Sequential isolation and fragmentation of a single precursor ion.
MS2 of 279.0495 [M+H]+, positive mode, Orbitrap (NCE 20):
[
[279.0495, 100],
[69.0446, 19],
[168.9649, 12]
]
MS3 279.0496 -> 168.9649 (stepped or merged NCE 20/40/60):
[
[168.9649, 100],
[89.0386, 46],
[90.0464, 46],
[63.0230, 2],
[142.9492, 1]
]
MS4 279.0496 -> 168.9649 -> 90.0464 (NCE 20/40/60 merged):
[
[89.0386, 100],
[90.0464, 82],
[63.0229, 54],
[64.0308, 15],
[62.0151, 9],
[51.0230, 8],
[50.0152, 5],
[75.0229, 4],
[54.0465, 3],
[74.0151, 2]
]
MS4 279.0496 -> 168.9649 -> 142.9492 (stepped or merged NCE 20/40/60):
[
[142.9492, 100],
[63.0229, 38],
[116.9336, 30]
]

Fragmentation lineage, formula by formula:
C13H16BrN2+ -(C6H10N2)-> C7H6Br+ -(Br)-> C7H6+
C13H16BrN2+ -(C6H10N2)-> C7H6Br+ -(C2H2)-> C5H4Br+
Based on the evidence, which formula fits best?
C13H15BrN2
What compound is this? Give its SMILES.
Brc1ccc(CCCCn2ccnc2)cc1
Known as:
Heme Oxygenase-1-IN-1
